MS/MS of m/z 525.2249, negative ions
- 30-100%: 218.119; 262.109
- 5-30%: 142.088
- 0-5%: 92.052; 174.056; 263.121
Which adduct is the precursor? [2M-H]-. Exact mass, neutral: 263.1158. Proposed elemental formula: C14H17NO4. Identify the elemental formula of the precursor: C28H33N2O8-. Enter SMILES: COCC1(C(=O)Nc2cccc(C(=O)O)c2)CCC1. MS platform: Bruker timsTOF Pro 2. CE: 20/40/60 eV combined. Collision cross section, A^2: 234.3.
